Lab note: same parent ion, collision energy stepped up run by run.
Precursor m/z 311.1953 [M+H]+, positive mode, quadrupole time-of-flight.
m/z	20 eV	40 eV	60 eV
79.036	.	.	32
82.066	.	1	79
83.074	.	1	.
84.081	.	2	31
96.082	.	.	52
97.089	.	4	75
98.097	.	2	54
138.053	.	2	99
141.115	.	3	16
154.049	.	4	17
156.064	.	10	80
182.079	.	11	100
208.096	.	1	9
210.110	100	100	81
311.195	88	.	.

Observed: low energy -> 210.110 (C9H15F3NO+) base peak; high energy -> 182.079 (C7H11F3NO+) base peak.
1. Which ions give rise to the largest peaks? 210.110 C9H15F3NO+; 182.079 C7H11F3NO+; 156.064 C5H9F3NO+; 154.049 C5H7F3NO+; 141.115 C8H15NO+; 138.053 C5H7F3N+; 98.097 C6H12N+; 97.089 C6H11N+
2. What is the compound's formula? C14H25F3N2O2
3. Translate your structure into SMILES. CC1COCCN1C1CCN(CC(C)(O)C(F)(F)F)CC1
